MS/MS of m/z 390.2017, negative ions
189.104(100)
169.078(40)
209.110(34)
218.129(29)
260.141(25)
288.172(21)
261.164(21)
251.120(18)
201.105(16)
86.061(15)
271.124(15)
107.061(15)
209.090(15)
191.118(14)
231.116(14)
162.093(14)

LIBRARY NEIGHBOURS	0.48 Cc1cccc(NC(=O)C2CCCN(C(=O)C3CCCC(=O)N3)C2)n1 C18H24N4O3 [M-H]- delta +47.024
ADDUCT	[M-H]-
CANDIDATE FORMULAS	C18H28F3N3O3 (+1.8 ppm), C10H27F2N9O5 (-3.4 ppm), C19H35FNO2PS (-5.2 ppm), C13H31F2N5O4S (+6.4 ppm), C13H26F5N7O (-7.5 ppm); 61 CHNOPSFCl formulas within 10 ppm
FORMULA	C18H28F3N3O3
FRAGMENTS	288.172 C16H22N3O2-, 251.120 C13H16FN2O2-, 218.129 C12H16N3O-
GROUPS	amide, piperidine, trifluoromethyl
SMILES	C1CC(C(F)(F)F)N(C(=O)C2CCCN(C(=O)CCC)C2)CC1NC(C)=O
INSTRUMENT	Bruker timsTOF Pro 2
COLLISION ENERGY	40 eV
CCS	188.2
